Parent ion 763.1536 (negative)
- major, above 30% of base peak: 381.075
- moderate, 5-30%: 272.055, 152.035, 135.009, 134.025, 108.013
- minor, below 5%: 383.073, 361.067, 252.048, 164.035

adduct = [2M-H]-
formula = C14H17F3N2O5S
fragments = 152.035 C5H8F2NS-; 135.009 C7H3O3-; 134.025 C7H4NO2-; 108.013 C2H6NO2S-
groups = amide; phenol; sulfonamide; benzene ring; pyrrolidine; trifluoromethyl
smiles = CN(C)S(=O)(=O)C1CN(C(=O)c2c(O)cccc2O)CC1C(F)(F)F
name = rac-(3R,4R)-1-(2,6-dihydroxybenzoyl)-N,N-dimethyl-4-(trifluoromethyl)pyrrolidine-3-sulfonamide
instrument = Bruker timsTOF Pro 2
collision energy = stepped 20/40/60 eV
ccs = 243.2
